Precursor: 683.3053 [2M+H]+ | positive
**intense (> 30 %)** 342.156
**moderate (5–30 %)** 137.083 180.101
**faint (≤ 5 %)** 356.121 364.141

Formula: C17H19N5O3
Smiles: CCOc1cc(C#N)ccc1OCC(=O)N1CCn2c(C)nnc2C1
Instrument: Bruker timsTOF Pro 2
Collision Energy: stepped 20/40/60 eV
Ccs: 246.5
